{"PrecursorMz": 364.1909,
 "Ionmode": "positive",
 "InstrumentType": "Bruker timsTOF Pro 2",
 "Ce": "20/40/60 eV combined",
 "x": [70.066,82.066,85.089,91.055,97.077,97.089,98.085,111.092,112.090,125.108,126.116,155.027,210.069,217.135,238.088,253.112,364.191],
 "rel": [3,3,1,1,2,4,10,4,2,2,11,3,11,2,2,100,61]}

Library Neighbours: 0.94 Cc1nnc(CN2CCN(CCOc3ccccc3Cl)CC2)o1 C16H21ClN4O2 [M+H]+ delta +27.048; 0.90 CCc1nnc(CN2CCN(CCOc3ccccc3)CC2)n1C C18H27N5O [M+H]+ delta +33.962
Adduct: [M+H]+
Neutral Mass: 363.1826
Formula: C18H26ClN5O
Fragments: 253.112 C13H18ClN2O+; 210.069 C11H13ClNO+; 126.116 C7H14N2+; 98.085 C5H10N2+; 97.089 C6H11N+
Groups: tertiary amine, benzene ring, piperazine, aryl chloride
Smiles: CCn1c(C)nnc1CN1CCN(CCOc2ccccc2Cl)CC1
